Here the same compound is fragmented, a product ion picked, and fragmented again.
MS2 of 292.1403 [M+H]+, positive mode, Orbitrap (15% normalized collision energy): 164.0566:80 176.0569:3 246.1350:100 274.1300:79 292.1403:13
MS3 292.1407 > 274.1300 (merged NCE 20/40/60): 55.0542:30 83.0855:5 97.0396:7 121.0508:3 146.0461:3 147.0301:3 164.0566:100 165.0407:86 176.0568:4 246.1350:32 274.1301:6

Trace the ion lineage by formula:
C13H18N5O3+ -(H2O)-> C13H16N5O2+
1. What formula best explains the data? C13H17N5O3
2. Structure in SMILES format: CCC(CC)(CNC(=O)c1nc2ncccn2n1)C(=O)O
